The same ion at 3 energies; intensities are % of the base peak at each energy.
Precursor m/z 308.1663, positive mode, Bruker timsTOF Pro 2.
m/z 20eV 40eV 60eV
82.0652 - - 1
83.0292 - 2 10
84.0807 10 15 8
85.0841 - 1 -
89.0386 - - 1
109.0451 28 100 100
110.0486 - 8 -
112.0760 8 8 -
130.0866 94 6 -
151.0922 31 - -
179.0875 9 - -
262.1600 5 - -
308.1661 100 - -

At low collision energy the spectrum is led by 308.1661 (C17H23FNO3+); at high energy, 109.0451 (C7H6F+) takes over.
ADDUCT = [M+H]+
FRAGMENTS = 151.0922 C10H12F+; 130.0866 C6H12NO2+; 109.0451 C7H6F+; 84.0807 C5H10N+
FORMULA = C17H22FNO3
SMILES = CC(CCc1ccccc1F)C(=O)N1CCC(C)(C(=O)O)C1
NAME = 1-[4-(2-fluorophenyl)-2-methylbutanoyl]-3-methylpyrrolidine-3-carboxylic acid
